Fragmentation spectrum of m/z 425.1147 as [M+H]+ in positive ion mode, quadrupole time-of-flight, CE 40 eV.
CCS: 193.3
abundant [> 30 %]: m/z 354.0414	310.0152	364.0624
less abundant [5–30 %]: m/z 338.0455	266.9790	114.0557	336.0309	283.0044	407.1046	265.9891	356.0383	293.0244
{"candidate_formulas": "C19H22Cl2N4O3 (+1.2 ppm), C14H16N8O8 (-4.0 ppm), C22H26ClFOS2 (-5.5 ppm), C20H25O6PS (-8.3 ppm); 255 CHNOPSFCl formulas within 10 ppm", "formula": "C19H22Cl2N4O3", "neutral_losses": "H2O (water) to 407.1046", "smiles": "N1(C(=O)c2ccc(Oc3cccc(Cl)c3Cl)nn2)CCN(CCO)C(C)(C)C1", "name": "2-{4-[6-(2,3-dichlorophenoxy)pyridazine-3-carbonyl]-2,2-dimethylpiperazin-1-yl}ethan-1-ol"}
